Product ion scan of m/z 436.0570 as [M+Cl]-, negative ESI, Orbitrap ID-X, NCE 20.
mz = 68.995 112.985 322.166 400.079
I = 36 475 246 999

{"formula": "C19H17ClFN5S", "class": "Benzylpiperidines", "smiles": "N#Cc1cc(CN2CCC(Nc3ncnc4sc(Cl)cc34)CC2)ccc1F"}
